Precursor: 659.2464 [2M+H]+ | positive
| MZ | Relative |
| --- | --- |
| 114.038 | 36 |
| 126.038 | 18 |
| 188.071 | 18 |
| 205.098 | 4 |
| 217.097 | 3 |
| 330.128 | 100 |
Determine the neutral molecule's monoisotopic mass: 329.1198
Top-ranked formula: C17H19N3O2S
Formula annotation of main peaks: 188.071 C11H10NO2+; 126.038 C6H8NS+; 114.038 C5H8NS+
Report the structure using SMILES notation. Cc1nc(C)c(CNC(=O)c2cccc(N3CCCC3=O)c2)s1
Which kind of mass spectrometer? Bruker timsTOF Pro 2
Energy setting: 40 eV
Collision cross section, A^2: 240.1
